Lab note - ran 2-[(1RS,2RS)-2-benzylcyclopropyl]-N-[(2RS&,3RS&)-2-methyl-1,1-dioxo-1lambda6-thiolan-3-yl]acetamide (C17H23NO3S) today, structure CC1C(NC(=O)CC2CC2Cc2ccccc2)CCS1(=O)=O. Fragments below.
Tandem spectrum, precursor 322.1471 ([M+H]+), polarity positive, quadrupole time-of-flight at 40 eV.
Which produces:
|m/z|rel. int.|label|
|:-:|:-:|:-:|
|91.055|0.90|C7H7+|
|103.056|0.02|C8H7+|
|105.071|0.05|C8H9+|
|115.055|0.04|C9H7+|
|116.062|0.06|C9H8+|
|117.070|0.22|C9H9+|
|128.063|0.03|C10H8+|
|129.071|0.24|C10H9+|
|131.086|1.00|C10H11+|
|143.087|0.04|C11H11+|
|145.102|0.32|C11H13+|
|150.059|0.11|C5H12NO2S+|
|155.087|0.09|C12H11+|
Ion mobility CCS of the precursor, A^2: 169.5
